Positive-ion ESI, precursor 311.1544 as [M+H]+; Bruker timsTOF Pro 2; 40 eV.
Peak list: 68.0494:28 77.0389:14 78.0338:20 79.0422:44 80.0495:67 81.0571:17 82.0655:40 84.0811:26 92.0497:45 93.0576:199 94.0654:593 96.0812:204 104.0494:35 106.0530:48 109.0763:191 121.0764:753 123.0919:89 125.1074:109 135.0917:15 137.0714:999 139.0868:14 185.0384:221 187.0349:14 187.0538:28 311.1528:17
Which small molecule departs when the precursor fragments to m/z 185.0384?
C7H14N2
Which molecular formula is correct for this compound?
C14H22N4O2S
Functional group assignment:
secondary amine; aniline nitrogen; sulfonamide; pyridine; piperidine; pyrrolidine
Structure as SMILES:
CN(C)c1ccc(S(=O)(=O)N2CCCC3CNCC32)cn1
